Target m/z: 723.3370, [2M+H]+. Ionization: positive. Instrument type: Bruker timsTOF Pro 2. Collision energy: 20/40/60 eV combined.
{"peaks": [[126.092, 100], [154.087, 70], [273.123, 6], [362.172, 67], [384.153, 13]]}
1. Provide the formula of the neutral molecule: C18H23N3O5
2. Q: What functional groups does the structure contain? ester; amide; lactam; methoxy; benzene ring
3. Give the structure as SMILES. CCC(C(=O)Nc1cccc(C(=O)NCC(=O)OC)c1)N1CCCC1=O
